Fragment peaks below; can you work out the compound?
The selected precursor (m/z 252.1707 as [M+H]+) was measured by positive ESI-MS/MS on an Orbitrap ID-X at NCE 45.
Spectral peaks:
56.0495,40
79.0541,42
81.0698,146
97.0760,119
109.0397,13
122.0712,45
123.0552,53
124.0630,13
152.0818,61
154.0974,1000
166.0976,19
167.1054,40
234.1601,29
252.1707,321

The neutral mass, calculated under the [M+H]+ assumption, is 252.1707 - 1.0073 = 251.1634 Da.
My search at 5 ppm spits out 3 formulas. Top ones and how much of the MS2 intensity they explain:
C13H21N3O2 +0.2 ppm, 100%
C8H22ClN7 +3.6 ppm, 15%
C10H22FN3O3 -4.4 ppm, 4%
With C13H21N3O2, the peak at m/z 154.0974 becomes C7H12N3O+; with C8H22ClN7 it stays unassigned.
Result: C13H21N3O2 explains the most MS/MS signal at +0.2 ppm, RDBE 5.
Assign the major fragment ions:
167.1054 C8H13N3O+, loss of C5H9O
154.0974 C7H12N3O+, loss of C6H10O
152.0818 C7H10N3O+, loss of C6H12O
123.0552 C6H7N2O+, loss of C7H15NO
122.0712 C6H8N3+, loss of C7H14O2
97.0760 C5H9N2+, loss of C8H13NO2
81.0698 C6H9+, loss of C7H13N3O2
79.0541 C6H7+, loss of C7H15N3O2
56.0495 C3H6N+, loss of C10H16N2O2
Substructure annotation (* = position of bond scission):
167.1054 *CN(C)c1cc(C)nc(OC)n1
154.0974 *N(C)c1cc(C)nc(OC)n1
152.0818 *N(C)c1cc(C)nc(OC)n1
123.0552 *c1cc(C)nc(OC)n1
What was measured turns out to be COc1nc(C)cc(N(C)CC2(O)CCCC2)n1, i.e. C13H21N3O2.
